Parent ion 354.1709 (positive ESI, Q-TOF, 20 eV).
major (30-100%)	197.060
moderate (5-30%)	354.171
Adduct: [M+H]+
Candidate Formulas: C14H20F5N5 (-0.7 ppm), C13H25ClFN5O3 (+1.8 ppm), C21H23NO4 (+2.6 ppm), C16H24ClN5O2 (+5.0 ppm); 49 CHNOPSFCl formulas within 10 ppm
Formula: C21H23NO4
Smiles: CCOC(=O)C1CCN(C(=O)c2ccccc2Oc2ccccc2)CC1
